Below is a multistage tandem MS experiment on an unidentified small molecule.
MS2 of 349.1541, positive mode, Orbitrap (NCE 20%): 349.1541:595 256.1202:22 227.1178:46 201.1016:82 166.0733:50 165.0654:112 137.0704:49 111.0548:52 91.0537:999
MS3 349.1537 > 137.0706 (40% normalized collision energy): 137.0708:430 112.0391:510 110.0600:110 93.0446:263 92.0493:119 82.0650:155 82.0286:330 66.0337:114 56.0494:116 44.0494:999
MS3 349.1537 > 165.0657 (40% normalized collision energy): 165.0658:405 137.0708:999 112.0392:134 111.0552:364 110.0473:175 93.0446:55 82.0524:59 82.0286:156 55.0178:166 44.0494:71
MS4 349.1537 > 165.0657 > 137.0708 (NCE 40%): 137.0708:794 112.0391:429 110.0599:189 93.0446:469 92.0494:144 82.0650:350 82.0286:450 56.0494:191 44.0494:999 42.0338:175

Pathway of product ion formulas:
C21H21N2O3+ -(C14H12O2)-> C7H9N2O+
C21H21N2O3+ -(C13H12O)-> C8H9N2O2+ -(CO)-> C7H9N2O+
adduct: [M+H]+
formula: C21H20N2O3
smiles: CC(Oc1ccccc1)C(=O)Nc1ncccc1OCc1ccccc1
